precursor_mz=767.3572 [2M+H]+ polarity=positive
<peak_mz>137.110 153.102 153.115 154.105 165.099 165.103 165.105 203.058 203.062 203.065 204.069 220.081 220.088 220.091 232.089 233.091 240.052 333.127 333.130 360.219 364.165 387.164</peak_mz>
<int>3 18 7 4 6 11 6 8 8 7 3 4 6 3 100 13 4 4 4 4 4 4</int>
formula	C20H22FN5O2
precursor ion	C40H45F2N10O4+
groups	amide, benzene ring, pyrazole, aryl fluoride
smiles	Cc1c(C(=O)NCC2CCCOC2c2cn[nH]c2)cnn1-c1ccc(F)cc1
instrument	Bruker timsTOF Pro 2
collision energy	60 eV
ccs	270.9
